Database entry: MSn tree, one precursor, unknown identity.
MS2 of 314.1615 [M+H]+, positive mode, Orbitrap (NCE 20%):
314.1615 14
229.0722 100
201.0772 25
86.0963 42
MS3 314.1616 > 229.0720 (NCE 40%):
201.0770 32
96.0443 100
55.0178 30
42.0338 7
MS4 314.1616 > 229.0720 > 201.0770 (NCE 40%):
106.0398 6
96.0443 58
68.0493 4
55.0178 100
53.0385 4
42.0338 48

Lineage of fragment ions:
C16H20N5O2+ -(C5H11N)-> C11H9N4O2+ -(CO)-> C10H9N4O+
Formula	C16H19N5O2
Smiles	Cc1nc(-c2ncccn2)[nH]c(=O)c1CC(=O)N1CCC(C)C1
